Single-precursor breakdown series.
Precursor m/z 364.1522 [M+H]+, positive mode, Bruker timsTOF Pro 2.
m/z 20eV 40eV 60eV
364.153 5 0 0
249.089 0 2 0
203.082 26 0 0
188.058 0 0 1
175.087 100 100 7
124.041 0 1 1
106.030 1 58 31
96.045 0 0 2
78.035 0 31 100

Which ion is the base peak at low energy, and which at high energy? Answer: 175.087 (C10H11N2O+) and 78.035 (C5H4N+), respectively.
fragments: 203.082 C11H11N2O2+, 175.087 C10H11N2O+, 106.030 C6H4NO+, 78.035 C5H4N+
formula: C18H17N7O2
smiles: O=C(Nc1cnn(-c2ncccn2)c1)C1CCCN1C(=O)c1ccccn1
